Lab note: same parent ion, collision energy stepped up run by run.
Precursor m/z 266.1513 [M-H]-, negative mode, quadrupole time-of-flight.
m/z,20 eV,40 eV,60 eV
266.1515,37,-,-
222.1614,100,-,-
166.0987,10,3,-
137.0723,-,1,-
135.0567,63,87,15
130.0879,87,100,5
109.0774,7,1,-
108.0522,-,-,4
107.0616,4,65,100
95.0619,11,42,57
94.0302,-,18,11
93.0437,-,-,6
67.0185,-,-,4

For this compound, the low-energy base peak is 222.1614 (C12H20N3O-) and the high-energy base peak is 107.0616 (C6H7N2-).
fragments: 222.1614 C12H20N3O-, 166.0987 C8H12N3O-, 135.0567 C7H7N2O-, 130.0879 C6H12NO2-, 107.0616 C6H7N2-, 95.0619 C5H7N2-, 94.0302 C5H4NO-
formula: C13H21N3O3
name: 2-[2-(3,5-dimethyl-1H-pyrazol-1-yl)-N-(2-methylpropyl)acetamido]acetic acid
smiles: Cc1cc(C)n(CC(=O)N(CC(=O)O)CC(C)C)n1
